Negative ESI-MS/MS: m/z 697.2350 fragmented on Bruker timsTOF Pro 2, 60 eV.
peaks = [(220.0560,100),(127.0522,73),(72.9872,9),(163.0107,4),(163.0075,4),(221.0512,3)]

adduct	[2M-H]-
formula	C15H19N5O3S
precursor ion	C30H37N10O6S2-
name	N-ethyl-2-[({5-[(3-methoxyphenyl)methyl]-1,3,4-thiadiazol-2-yl}carbamoyl)amino]acetamide
smiles	n1nc(Cc2cccc(OC)c2)sc1NC(=O)NCC(=O)NCC
